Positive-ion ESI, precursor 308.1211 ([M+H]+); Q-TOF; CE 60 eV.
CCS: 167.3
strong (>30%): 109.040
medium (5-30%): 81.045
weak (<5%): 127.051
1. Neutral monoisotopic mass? 307.1132
2. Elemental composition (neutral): C15H15F2N3O2
3. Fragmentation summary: 109.040 C5H5N2O+
4. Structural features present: amide, alcohol, benzene ring, pyrrolidine, imidazole, aryl fluoride
5. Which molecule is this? 5-(3,4-difluorophenyl)-1-(1-methyl-1H-imidazole-4-carbonyl)pyrrolidin-3-ol
6. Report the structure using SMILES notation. Cn1cnc(C(=O)N2CC(O)CC2c2ccc(F)c(F)c2)c1
